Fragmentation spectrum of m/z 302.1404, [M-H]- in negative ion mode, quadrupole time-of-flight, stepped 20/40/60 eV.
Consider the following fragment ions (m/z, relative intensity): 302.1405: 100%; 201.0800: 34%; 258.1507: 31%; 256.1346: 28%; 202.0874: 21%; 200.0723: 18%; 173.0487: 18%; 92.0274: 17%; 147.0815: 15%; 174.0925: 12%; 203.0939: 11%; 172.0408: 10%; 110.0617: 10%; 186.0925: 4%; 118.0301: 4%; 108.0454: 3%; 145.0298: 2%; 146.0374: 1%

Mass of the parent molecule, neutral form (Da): 303.1471. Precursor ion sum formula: C17H20NO4-. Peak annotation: 258.1507 C16H20NO2-, 256.1346 C16H18NO2-, 201.0800 C12H11NO2-. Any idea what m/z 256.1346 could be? C16H18NO2-. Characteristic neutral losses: CO2 (carbon dioxide) to 258.1507, CH2O2 (formic acid (or H2O + CO)) to 256.1346. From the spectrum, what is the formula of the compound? C17H21NO4. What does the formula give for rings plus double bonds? 8. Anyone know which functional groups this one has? carboxylic acid, amide, benzene ring, piperidine. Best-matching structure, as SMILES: c1cc(OCC2CC2)ccc1C(=O)N1CCCCC1C(=O)O. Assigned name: 1-[4-(cyclopropylmethoxy)benzoyl]piperidine-2-carboxylic acid.
